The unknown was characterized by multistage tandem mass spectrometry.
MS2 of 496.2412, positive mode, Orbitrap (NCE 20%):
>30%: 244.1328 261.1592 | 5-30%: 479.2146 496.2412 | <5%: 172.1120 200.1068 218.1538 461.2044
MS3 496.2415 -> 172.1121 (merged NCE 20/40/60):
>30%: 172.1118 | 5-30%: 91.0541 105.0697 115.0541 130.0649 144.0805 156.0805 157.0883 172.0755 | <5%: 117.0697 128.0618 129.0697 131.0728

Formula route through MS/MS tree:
C25H33F3N3O4+ -(C13H19F3N2O4)-> C12H14N+
Adduct: [M+H]+
Formula: C25H32F3N3O4
Class: Indolecarboxylic acids and derivatives
Smiles: c1cccc(OCC(F)(F)F)c1OCCNC(C)Cc1cc2c(c(C(N)=O)c1)N(CCCO)CC2
Name: Silodosin
